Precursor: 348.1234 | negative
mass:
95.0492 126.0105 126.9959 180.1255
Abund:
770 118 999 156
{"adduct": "[M-H]-", "neutral_mass": "349.1306", "formula": "C16H20ClN5O2", "fragments": "180.1255 C8H14N5-, 126.9959 C6H4ClO-, 95.0492 C6H7O-", "groups": "amide, tertiary amine, benzene ring, piperazine, aryl chloride", "smiles": "Cc1nc(CN2CCN(C(=O)COc3ccc(Cl)cc3)CC2)n[nH]1", "name": "2-(4-chlorophenoxy)-1-{4-[(5-methyl-1H-1,2,4-triazol-3-yl)methyl]piperazin-1-yl}ethan-1-one", "instrument": "Bruker timsTOF Pro 2", "collision_energy": "60 eV", "ccs": "182.6"}
